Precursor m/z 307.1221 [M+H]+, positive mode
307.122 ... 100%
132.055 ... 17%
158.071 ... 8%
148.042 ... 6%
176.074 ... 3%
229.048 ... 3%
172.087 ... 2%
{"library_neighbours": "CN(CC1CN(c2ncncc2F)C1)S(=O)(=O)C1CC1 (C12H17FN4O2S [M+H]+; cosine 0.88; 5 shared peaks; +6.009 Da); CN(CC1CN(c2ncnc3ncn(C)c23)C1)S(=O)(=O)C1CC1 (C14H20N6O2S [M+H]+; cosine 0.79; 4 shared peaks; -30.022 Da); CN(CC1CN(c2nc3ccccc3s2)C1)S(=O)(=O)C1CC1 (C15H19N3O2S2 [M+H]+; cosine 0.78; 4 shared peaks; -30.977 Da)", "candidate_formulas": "C14H18N4O2S (-0.7 ppm), C8H17F3N4O5 (-0.9 ppm), C9H21F2N2O5P (-2.6 ppm), C16H19ClN2O2 (+4.3 ppm); 22 CHNOPSFCl formulas within 5 ppm", "formula": "C14H18N4O2S", "precursor_ion": "C14H19N4O2S+", "fragments": "176.074 C7H14NO2S+, 158.071 C9H8N3+, 148.042 C5H10NO2S+, 132.055 C7H6N3+", "smiles": "CN(CC1CN(c2cccc(C#N)n2)C1)S(=O)(=O)C1CC1", "name": "N-{[1-(6-cyanopyridin-2-yl)azetidin-3-yl]methyl}-N-methylcyclopropanesulfonamide", "instrument": "Orbitrap ID-X", "collision_energy": "NCE 20"}
